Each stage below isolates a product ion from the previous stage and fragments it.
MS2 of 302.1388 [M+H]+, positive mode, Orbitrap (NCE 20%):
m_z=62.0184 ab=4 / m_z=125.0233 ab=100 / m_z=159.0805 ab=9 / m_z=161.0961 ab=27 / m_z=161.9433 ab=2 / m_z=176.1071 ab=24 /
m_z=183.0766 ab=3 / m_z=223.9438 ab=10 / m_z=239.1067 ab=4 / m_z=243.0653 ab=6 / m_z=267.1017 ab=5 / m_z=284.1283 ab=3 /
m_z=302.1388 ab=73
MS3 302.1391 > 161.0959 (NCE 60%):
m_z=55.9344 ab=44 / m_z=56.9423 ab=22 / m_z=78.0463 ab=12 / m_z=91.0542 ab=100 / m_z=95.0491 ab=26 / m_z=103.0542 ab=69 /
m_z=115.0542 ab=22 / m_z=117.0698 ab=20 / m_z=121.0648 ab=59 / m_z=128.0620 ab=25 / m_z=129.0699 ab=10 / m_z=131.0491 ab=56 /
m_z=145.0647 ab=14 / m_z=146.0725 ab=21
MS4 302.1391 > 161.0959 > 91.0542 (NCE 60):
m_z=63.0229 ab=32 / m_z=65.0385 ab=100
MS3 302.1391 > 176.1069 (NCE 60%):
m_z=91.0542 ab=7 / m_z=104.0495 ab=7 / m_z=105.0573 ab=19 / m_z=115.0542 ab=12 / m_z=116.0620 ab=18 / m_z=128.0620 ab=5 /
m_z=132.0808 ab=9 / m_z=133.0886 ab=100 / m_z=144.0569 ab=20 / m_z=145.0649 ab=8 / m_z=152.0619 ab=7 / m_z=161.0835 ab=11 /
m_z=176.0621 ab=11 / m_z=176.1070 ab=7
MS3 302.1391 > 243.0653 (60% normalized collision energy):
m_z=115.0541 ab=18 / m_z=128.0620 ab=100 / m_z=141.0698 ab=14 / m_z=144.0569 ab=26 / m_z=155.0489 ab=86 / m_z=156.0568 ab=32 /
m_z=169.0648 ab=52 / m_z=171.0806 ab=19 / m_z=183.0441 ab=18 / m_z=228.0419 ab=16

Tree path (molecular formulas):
C17H20NO4+ -(C6H7NO3)-> C11H13O+ -(C4H6O)-> C7H7+
C17H20NO4+ -(C6H6O3)-> C11H14NO+
C17H20NO4+ -(C3H9N)-> C14H11O4+
Formula: C17H19NO4
Smiles: COc1cccc(C2CCCN2Cc2cc(C(=O)O)co2)c1
